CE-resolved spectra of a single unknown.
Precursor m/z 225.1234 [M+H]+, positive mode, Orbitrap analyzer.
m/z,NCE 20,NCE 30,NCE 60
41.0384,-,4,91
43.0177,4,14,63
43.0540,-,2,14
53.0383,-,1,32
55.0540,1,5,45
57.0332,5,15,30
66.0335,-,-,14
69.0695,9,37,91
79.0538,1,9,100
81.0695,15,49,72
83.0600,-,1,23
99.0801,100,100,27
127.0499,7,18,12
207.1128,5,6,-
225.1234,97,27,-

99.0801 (C6H11O+) rules the low-energy spectrum, and 79.0538 (C6H7+) rules the high-energy one.
formula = C11H16N2O3
smiles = c1nn(CC2CCOCC2)c(C)c1C(=O)O
